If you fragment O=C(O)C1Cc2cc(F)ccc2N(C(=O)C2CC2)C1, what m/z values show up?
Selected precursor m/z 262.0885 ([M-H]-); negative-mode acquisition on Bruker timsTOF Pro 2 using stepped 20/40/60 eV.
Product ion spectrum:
[134.0414,75];
[148.0564,41];
[184.0574,69];
[200.0835,21];
[200.0871,23];
[218.0992,999];
[262.0893,69]
CCS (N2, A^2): 162.2
